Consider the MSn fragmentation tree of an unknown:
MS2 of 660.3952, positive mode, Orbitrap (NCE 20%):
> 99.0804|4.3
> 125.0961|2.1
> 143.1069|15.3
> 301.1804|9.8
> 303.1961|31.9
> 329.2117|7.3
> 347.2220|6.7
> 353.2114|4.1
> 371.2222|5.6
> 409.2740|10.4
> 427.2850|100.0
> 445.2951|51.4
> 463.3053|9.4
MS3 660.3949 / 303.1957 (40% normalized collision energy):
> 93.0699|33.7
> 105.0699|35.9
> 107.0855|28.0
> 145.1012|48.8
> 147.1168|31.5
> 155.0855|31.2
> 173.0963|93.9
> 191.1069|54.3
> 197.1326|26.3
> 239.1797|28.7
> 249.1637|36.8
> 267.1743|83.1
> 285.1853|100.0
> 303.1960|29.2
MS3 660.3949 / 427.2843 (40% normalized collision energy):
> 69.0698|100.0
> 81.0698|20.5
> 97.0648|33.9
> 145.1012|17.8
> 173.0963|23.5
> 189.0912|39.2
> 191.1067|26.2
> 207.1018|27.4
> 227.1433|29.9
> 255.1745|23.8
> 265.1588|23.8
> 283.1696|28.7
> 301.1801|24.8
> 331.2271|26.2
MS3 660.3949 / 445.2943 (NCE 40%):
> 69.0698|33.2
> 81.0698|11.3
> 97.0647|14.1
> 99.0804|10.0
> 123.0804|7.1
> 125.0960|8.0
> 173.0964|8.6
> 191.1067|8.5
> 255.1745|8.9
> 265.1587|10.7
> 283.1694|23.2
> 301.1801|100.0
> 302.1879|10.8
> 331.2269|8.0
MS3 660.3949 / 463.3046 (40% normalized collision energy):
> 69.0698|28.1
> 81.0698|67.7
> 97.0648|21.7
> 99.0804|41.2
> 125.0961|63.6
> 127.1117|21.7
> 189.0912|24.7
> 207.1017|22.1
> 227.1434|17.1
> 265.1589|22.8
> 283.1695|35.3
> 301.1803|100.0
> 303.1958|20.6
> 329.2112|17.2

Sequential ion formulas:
C33H58NO12+, minus C14H31NO9 gives C19H27O3+
C33H58NO12+, minus C6H19NO8 gives C27H39O4+
C33H58NO12+, minus C6H17NO7 gives C27H41O5+
C33H58NO12+, minus C6H15NO6 gives C27H43O6+
Adduct: [M+NH4]+
Formula: C33H54O12
Class: Lipids and lipid-like molecules > Steroids and steroid derivatives > Bile acids, alcohols and derivatives
Smiles: CC(C)(CCC(O)C(C)(O)C1CCC2(O)C3=CC(=O)C4CC(O)C(O)CC4(C)C3CCC12C)OC1OC(CO)C(O)C(O)C1O
